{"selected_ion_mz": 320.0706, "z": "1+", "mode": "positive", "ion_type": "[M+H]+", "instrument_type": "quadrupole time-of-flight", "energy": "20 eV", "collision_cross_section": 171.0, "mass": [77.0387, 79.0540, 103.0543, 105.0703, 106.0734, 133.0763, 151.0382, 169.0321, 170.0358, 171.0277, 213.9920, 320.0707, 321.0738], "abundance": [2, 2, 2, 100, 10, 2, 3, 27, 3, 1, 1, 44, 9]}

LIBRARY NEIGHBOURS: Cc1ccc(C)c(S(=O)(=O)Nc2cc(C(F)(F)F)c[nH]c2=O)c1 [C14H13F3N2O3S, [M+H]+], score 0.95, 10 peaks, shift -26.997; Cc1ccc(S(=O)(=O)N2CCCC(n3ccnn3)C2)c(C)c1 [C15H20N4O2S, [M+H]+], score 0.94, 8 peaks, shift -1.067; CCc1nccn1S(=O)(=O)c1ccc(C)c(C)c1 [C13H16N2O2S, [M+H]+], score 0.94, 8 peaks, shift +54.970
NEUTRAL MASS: 319.0627
FORMULA: C14H13N3O4S
FRAGMENTS: 169.0321 C8H9O2S+; 105.0703 C8H9+
SMILES: Cc1ccc(C)c(S(=O)(=O)Nc2nnc(-c3ccco3)o2)c1
